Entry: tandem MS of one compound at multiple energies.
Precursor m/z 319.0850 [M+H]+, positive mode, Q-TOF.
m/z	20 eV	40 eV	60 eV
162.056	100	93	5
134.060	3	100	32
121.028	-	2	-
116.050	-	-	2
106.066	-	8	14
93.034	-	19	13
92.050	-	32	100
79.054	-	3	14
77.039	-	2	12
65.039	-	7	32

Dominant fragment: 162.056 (C9H8NO2+) at low energy, 92.050 (C6H6N+) at high energy.
Neutral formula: C16H15ClN2O3. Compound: N-(5-chloro-2-methoxyphenyl)-3-acetamidobenzamide. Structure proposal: COc1ccc(Cl)cc1NC(=O)c1cccc(NC(C)=O)c1.
